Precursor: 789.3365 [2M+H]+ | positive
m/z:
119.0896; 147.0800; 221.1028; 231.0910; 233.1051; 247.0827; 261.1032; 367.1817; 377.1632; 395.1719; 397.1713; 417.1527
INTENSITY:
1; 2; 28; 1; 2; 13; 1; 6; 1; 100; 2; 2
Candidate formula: C21H22N4O4
Main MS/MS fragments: 395.1719 C21H23N4O4+, 247.0827 C11H11N4O3+, 221.1028 C10H13N4O2+
Rings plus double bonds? 13
Compound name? N-[5-(2,4-dimethoxyphenyl)-4H-1,2,4-triazol-3-yl]-5,6-dimethyl-2,3-dihydro-1-benzofuran-2-carboxamide
Suggested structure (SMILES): COc1ccc(-c2nnc(NC(=O)C3Cc4cc(C)c(C)cc4O3)[nH]2)c(OC)c1
Which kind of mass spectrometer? Bruker timsTOF Pro 2
Which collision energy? 60 eV
Collision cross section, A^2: 276.7
